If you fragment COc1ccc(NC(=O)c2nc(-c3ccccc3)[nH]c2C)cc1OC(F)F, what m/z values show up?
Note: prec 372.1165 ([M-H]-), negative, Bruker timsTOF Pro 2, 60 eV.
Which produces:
peakList = [(105.023, 0.94), (122.025, 0.27), (123.033, 0.86), (125.029, 1.00), (133.017, 0.24), (153.024, 0.23), (156.069, 0.08), (157.078, 0.49), (173.029, 0.88)]
Collision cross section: 193.2
